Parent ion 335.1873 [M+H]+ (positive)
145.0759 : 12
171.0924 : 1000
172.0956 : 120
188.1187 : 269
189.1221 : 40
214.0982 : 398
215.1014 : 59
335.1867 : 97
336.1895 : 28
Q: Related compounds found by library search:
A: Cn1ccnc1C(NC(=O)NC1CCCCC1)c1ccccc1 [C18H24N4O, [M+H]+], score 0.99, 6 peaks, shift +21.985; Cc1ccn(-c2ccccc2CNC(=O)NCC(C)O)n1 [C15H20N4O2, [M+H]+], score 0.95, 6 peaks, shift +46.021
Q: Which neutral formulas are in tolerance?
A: C20H22N4O (+2.0 ppm), C9H25ClF2N8O (-2.3 ppm), C18H27N2O2P (-3.0 ppm), C13H19FN10 (+6.6 ppm), C14H26F4O4 (+9.9 ppm); 32 CHNOPSFCl formulas within 10 ppm
Q: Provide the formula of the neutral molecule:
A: C20H22N4O
Q: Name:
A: 3-[1-(4-phenyl-1H-imidazol-2-yl)ethyl]-1-(2-phenylethyl)urea
Q: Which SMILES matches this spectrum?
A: CC(NC(=O)NCCc1ccccc1)c1nc(-c2ccccc2)c[nH]1
Q: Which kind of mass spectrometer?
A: Bruker timsTOF Pro 2
Q: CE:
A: 20 eV
Q: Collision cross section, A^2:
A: 180.6
